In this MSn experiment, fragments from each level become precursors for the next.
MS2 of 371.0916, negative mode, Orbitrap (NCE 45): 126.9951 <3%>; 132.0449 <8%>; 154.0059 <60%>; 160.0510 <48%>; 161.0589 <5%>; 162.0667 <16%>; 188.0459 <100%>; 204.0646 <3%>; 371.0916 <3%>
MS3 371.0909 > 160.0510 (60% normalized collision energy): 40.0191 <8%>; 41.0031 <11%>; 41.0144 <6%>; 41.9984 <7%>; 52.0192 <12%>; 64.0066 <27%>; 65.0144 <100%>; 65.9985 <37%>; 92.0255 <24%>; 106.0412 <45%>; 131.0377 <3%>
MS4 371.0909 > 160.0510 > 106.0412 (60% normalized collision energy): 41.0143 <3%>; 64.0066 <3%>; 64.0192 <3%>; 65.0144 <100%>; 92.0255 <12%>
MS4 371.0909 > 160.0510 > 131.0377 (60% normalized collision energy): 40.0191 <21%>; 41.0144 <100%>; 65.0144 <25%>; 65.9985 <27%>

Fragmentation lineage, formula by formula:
C18H16ClN4O3- -(C10H10ClNO2)-> C8H6N3O- -(C3H2O)-> C5H4N3-
C18H16ClN4O3- -(C10H10ClNO2)-> C8H6N3O- -(HN2)-> C8H5NO-
Which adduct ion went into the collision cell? [M-H]-. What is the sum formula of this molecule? C18H17ClN4O3. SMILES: Cc1nc2cc[nH]n2c(=O)c1CC(=O)NC1CCOc2c(Cl)cccc21.
